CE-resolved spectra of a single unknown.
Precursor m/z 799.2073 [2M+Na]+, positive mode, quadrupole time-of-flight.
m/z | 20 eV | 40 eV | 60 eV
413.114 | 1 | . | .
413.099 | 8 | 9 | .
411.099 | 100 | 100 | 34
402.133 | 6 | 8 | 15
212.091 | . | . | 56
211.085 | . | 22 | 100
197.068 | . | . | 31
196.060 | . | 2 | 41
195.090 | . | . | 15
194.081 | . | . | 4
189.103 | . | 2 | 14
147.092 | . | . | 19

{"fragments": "211.085 C11H12N2NaO+, 197.068 C10H10N2NaO+, 195.090 C11H12N2Na+, 147.092 C9H11N2+", "formula": "C19H20N2O5S", "smiles": "COC(=O)c1ccc(S(=O)(=O)N2CCCc3cccc(NC(C)=O)c32)cc1", "name": "methyl 4-[(8-acetamido-1,2,3,4-tetrahydroquinolin-1-yl)sulfonyl]benzoate"}
